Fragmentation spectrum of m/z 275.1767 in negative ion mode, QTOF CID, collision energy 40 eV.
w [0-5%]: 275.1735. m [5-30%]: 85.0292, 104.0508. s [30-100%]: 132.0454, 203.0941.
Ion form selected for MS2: [M-H]-
Formula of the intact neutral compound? C16H24N2O2
Major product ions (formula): 203.0941 C12H13NO2-, 132.0454 C8H6NO-, 104.0508 C7H6N-, 85.0292 C4H5O2-
Neutral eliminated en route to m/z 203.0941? C4H10N
Name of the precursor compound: N-{4-[(diethylamino)methyl]phenyl}oxolane-3-carboxamide
Annotated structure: c1(NC(=O)C2CCOC2)ccc(CN(CC)CC)cc1
